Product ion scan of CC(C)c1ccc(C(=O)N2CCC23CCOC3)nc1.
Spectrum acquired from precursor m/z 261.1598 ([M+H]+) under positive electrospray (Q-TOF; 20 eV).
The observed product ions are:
strong (>30%): 261.161 [C15H21N2O2+] 148.076 [C9H10NO+] 120.082 [C8H10N+] 96.082 [C6H10N+]
medium (5-30%): 177.103 [C10H13N2O+] 243.150 [C15H19N2O+] 165.103 [C9H13N2O+] 166.087 97.066 [C6H9O+] 138.092
